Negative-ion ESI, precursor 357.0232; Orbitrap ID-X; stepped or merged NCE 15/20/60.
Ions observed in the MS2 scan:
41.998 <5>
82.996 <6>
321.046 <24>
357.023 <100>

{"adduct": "[M+Cl]-", "neutral_mass": "322.0543", "formula": "C15H15ClN2O2S", "fragments": "321.046 C15H14ClN2O2S-, 82.996 C4H3S-, 41.998 CNO-", "neutral_losses": "ClH (hydrogen chloride) to 321.046", "smiles": "O=C(Cc1ccc(Cl)cc1)NCCNC(=O)c1cccs1"}
